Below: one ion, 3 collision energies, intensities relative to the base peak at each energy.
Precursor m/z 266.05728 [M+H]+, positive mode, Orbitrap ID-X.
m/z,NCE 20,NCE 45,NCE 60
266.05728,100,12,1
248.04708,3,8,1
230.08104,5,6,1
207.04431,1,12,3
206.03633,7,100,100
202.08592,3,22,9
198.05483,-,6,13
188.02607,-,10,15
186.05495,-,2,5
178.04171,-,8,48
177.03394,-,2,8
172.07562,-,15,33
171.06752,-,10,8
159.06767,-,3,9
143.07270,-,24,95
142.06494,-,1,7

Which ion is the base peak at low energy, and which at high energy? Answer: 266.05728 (C13H13ClNO3+) and 206.03633 (C11H9ClNO+), respectively.
1. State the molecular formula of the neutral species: C13H12ClNO3
2. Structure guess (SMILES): COC(=O)C(O)c1c(C)nc2ccccc2c1Cl
